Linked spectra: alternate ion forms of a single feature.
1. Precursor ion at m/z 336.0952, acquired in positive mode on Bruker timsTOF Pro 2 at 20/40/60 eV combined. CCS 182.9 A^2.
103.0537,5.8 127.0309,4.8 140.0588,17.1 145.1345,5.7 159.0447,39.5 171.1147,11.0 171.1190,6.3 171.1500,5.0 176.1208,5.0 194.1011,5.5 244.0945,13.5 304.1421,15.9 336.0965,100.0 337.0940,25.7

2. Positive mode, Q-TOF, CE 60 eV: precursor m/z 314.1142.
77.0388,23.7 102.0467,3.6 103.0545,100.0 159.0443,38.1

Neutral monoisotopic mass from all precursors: 313.1060 from 336.0952 as [M+Na]+; 313.1069 from 314.1142 as [M+H]+.
FORMULA	C16H15N3O4
FRAGMENTS	from the [M+Na]+ precursor, 159.0447 C10H7O2+, 140.0588 C6H8N2O2+, 103.0537 C8H7+
SMILES	o1c(C(=O)N2CCOCC2c2ncon2)cc2cccc(C)c12
